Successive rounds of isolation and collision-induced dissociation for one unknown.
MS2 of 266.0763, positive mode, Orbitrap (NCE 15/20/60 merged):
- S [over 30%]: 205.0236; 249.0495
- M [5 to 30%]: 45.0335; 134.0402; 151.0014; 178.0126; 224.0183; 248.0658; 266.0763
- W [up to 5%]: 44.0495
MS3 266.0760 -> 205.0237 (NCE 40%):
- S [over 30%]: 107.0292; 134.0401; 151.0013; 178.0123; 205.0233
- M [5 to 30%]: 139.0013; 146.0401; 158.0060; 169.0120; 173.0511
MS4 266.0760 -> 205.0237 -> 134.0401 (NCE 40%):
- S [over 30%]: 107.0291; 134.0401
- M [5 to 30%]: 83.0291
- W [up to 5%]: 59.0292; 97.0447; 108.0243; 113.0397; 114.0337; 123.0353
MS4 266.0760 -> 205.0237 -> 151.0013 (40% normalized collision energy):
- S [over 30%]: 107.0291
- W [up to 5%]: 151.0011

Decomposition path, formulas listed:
C12H13FN3OS+ -(C2H7NO)-> C10H6FN2S+ -(C2H2N2)-> C8H4FS+
What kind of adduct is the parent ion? [M+H]+. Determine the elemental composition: C12H12FN3OS. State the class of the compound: Organoheterocyclic compounds > Azoles > Thiazoles. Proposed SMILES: c1ccc(F)cc1-c1scnc1C(=O)NCCN.
